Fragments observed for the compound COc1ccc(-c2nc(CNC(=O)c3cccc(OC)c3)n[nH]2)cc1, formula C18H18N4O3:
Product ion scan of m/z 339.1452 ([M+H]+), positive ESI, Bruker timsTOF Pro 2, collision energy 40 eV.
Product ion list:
77.039 <14>(C6H5+) 92.026 <8> 107.050 <43>(C7H7O+) 134.060 <17>(C8H8NO+) 135.045 <100>(C8H7O2+) 188.082 <10>(C10H10N3O+)
CCS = 185.9
